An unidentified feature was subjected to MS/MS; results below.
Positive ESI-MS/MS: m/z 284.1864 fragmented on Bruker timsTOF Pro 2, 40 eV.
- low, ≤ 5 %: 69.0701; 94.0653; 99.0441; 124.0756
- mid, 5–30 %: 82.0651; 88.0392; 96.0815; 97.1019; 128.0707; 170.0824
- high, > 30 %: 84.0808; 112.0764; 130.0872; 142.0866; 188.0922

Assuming [M+H]+, what neutral mass results? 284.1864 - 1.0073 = 283.1791 Da.
Mass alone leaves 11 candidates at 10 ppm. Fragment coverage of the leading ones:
C8H25N7O2S +0.3 ppm, 53%
C15H25NO4 +2.7 ppm, 100%
C13H22FN5O -6.1 ppm, 69%
C15H25NO4 accounts for m/z 130.0872 as C6H12NO2+, something the runner-up C13H22FN5O cannot do.
Consensus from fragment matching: C15H25NO4 (+2.7 ppm error, RDBE 4).
The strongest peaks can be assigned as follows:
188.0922 C8H14NO4+, loss of C7H12
142.0866 C7H12NO2+, loss of C8H14O2
130.0872 C6H12NO2+, loss of C9H14O2
112.0764 C6H10NO+, loss of C9H16O3
84.0808 C5H10N+, loss of C10H16O4; tetrahydropyridinium (piperidine type)
Taken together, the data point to CC1CCCCC1OCC(=O)N1CCC(C(=O)O)CC1 (C15H25NO4).
